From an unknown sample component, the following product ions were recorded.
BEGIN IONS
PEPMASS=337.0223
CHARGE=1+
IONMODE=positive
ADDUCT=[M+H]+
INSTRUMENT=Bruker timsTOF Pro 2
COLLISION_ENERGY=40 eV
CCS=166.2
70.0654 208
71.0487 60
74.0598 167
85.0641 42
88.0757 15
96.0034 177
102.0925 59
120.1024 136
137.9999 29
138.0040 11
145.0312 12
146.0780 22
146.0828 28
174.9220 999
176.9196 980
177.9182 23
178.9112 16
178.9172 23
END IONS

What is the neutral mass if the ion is [M+H]+? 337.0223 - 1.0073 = 336.0150 Da.
The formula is C11H17BrN2O3S (+2.1 ppm, RDBE 4).
Going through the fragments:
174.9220 C5H4BrS+, loss of C6H14N2O3
120.1024 C5H14NO2+, loss of C6H4BrNOS
102.0925 C5H12NO+, loss of C6H6BrNO2S
96.0034 C5H4S+, loss of C6H14BrN2O3
85.0641 C5H9O+, loss of C6H9BrN2O2S
74.0598 C3H8NO+, loss of C8H10BrNO2S
71.0487 C4H7O+, loss of C7H11BrN2O2S
70.0654 C4H8N+, loss of C7H10BrNO3S
Fragments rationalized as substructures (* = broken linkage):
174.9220 *Cc1ccc(Br)s1
120.1024 *NC(CO)CCOC
102.0925 *CC(CCOC)N*
96.0034 *Cc1ccc(*)s1
Structure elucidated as COCCC(CO)NC(=O)NCc1ccc(Br)s1; its formula is C11H17BrN2O3S.
